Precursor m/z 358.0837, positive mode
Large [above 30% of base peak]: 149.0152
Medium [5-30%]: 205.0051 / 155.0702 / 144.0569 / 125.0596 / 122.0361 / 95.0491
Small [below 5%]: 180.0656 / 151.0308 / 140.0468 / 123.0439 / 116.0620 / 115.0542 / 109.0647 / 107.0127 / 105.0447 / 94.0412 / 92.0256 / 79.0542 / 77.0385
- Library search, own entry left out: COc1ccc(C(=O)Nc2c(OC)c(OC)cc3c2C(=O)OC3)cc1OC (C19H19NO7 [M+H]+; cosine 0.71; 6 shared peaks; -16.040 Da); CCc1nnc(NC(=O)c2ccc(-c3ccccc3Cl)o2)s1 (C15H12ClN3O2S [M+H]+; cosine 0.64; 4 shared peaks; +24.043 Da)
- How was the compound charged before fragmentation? [M+H]+
- Mass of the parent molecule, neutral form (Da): 357.0768
- Candidate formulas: C19H16ClNO4 (-1.0 ppm), C13H11N9O2S (+2.2 ppm), C20H11F4NO (-3.5 ppm); 56 CHNOPSFCl formulas within 5 ppm
- Based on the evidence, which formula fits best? C19H16ClNO4
- What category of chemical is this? Benzene and substituted derivatives / Anilides
- Report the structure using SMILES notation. COc1cc(NC(=O)c2ccc(-c3ccc(Cl)cc3)o2)cc(OC)c1
- Instrument: Orbitrap ID-X
- Collision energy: NCE 60
